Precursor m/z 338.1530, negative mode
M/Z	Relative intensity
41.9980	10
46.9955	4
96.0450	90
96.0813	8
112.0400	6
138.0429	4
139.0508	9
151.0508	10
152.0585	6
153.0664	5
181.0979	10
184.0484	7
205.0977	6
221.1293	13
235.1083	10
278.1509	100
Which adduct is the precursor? [M-H]-
Possible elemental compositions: C9H19F6N7 (-1.0 ppm), C16H25N3O3S (-4.1 ppm), C14H19F2N7O (-4.8 ppm); 20 CHNOPSFCl formulas within 5 ppm
Give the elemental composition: C16H25N3O3S
Assign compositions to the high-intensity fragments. 278.1509 C14H20N3O3-, 235.1083 C12H15N2O3-, 221.1293 C12H17N2O2-, 181.0979 C9H13N2O2-, 151.0508 C7H7N2O2-, 139.0508 C6H7N2O2-, 96.0450 C5H6NO-, 41.9980 CNO-
Annotated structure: Cc1noc(C)c1C(=O)NCC1(N2CCSCC2)CCOCC1
Which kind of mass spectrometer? Orbitrap ID-X
CE: NCE 45%
